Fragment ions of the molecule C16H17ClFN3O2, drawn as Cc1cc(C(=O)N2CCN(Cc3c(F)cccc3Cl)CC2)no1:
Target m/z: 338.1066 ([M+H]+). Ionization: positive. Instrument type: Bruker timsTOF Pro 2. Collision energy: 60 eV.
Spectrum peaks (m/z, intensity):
m/z          RA
-------------------------
83.0294      3
107.0295     19
108.0371     11
110.0243     5
116.9906     6
123.0559     6
143.0063     100
163.0864     3
165.1022     3
Ion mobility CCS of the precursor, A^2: 177.3
